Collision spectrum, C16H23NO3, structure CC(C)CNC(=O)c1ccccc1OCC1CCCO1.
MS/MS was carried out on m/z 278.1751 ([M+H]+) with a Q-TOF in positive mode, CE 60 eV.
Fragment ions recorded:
High (30-100%): 77.039 [C6H5+]; 83.050 [C5H7O+]; 95.049 [C6H7O+]; 115.055 [C9H7+]; 121.029 [C7H5O2+] | Mid (5-30%): 91.055 [C7H7+]; 93.034 [C6H5O+]; 107.050 [C7H7O+]; 116.063 [C9H8+]; 131.049 [C9H7O+]; 133.029 [C8H5O2+]; 159.045 [C10H7O2+]
